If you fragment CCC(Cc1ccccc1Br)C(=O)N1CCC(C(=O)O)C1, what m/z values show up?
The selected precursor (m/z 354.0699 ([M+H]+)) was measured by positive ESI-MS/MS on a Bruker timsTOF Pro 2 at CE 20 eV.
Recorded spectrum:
x = 98.060 i = 0.10 ann = C5H8NO+
x = 116.071 i = 1.00 ann = C5H10NO2+
x = 168.965 i = 0.31 ann = C7H6Br+
x = 211.012 i = 0.32 ann = C10H12Br+
x = 239.006 i = 0.05 ann = C11H12BrO+
x = 354.070 i = 0.65 ann = C16H21BrNO3+
